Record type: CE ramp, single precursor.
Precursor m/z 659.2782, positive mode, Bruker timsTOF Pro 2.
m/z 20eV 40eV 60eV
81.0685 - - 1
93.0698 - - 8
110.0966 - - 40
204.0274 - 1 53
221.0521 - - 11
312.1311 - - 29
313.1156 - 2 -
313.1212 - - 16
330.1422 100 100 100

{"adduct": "[2M+H]+", "fragments": "330.1422 C15H19F3N3O2+, 110.0966 C7H12N+", "formula": "C15H18F3N3O2", "smiles": "NC12CCCC1CN(C(=O)c1cccn(CC(F)(F)F)c1=O)C2"}
